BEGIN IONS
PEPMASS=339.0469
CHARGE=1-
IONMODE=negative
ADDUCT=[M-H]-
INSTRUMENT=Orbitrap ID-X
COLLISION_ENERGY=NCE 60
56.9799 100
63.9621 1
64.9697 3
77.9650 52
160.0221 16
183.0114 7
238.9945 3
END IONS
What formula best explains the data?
C14H16N2O4S2
Groups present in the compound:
carboxylic acid; sulfonamide; benzene ring; thiazole
Structure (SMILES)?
CC(C)C(NS(=O)(=O)c1cnc(-c2ccccc2)s1)C(=O)O
